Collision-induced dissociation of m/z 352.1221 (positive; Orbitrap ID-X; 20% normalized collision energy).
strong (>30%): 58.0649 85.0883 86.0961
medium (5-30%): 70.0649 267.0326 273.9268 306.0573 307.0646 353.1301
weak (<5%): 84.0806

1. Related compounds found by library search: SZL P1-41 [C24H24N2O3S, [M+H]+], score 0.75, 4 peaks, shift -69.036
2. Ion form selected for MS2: [M]+
3. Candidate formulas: C13H17FN8OS (-1.0 ppm), C18H19F3N2S (+1.5 ppm), C17H21ClF4O (+2.7 ppm); 45 CHNOPSFCl formulas within 5 ppm
4. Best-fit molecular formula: C18H19F3N2S
5. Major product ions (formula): 307.0646 C16H12F3NS+; 306.0573 C16H11F3NS+; 267.0326 C13H8F3NS+; 86.0961 C5H12N+; 85.0883 C5H11N+; 84.0806 C5H10N+; 70.0649 C4H8N+; 58.0649 C3H8N+
6. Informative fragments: 58.0649 = dimethyliminium
7. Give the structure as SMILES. S1c2ccccc2N(CCCN(C)C)c2cc(C(F)(F)F)ccc21
8. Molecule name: triflupromazine
